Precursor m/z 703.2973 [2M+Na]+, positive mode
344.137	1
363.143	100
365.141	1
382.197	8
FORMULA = C18H20N4O3
FRAGMENTS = 363.143 C18H20N4NaO3+
INSTRUMENT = Bruker timsTOF Pro 2
COLLISION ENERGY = stepped 20/40/60 eV
CCS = 273.7
